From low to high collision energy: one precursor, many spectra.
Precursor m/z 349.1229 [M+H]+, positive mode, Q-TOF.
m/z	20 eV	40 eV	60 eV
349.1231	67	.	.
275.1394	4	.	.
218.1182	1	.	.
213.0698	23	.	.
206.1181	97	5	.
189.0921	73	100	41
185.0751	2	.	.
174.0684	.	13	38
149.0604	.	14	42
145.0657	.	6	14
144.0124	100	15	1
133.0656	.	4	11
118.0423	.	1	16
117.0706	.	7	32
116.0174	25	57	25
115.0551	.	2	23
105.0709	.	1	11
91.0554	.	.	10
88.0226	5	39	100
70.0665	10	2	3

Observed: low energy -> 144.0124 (C5H6NO2S+) base peak; high energy -> 88.0226 (C3H6NS+) base peak.
Question: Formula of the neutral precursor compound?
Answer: C17H20N2O4S
Question: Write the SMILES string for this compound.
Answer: O=C1CSCN1CC(=O)N1CCCC1c1ccc2c(c1)OCCO2
